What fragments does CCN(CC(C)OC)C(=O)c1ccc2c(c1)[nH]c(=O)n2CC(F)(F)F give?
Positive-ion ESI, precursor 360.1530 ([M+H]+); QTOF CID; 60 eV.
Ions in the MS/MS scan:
| m/z | rel. int. |
|---|---|
| 137.0518 | 206 |
| 146.0484 | 153 |
| 147.0385 | 97 |
| 165.0470 | 422 |
| 167.0428 | 297 |
| 187.0488 | 707 |
| 215.0434 | 999 |
| 243.0392 | 428 |
